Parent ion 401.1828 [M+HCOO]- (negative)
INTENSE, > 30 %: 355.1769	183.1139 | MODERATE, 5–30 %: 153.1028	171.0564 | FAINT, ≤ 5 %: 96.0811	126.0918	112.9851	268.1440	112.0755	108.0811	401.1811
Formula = C19H24N4O3
Neutral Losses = CH2O2 (formic acid from the adduct) to 355.1769
Smiles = CNC(=O)C12CCOCC1CN(C(=O)Cc1nn(C)c3ccccc13)C2
Instrument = Bruker timsTOF Pro 2
Collision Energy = 20/40/60 eV combined
Ccs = 190.1
